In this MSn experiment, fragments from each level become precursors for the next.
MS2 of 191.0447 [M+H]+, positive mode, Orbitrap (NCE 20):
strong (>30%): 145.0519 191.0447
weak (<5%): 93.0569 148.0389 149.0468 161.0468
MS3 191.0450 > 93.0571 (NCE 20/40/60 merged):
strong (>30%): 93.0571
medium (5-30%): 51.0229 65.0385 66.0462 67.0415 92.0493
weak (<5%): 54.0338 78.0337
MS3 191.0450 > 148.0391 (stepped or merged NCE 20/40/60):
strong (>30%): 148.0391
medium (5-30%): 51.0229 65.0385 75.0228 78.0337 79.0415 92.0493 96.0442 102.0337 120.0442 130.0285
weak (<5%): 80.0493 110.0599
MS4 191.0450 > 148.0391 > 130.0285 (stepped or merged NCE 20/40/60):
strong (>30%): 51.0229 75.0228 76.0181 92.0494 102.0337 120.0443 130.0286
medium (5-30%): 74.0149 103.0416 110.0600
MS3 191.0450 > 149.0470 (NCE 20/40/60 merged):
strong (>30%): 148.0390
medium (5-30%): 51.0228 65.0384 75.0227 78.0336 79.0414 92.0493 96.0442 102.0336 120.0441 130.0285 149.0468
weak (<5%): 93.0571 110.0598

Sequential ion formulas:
C9H7N2O3+ -(CHNO)-> C8H6NO2+ -(H2O)-> C8H4NO+
C9H7N2O3+ -(CNO)-> C8H7NO2+
{"formula": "C9H6N2O3", "smiles": "O=[N+]([O-])c1ccc(O)c2ncccc12", "name": "Nitroxoline"}
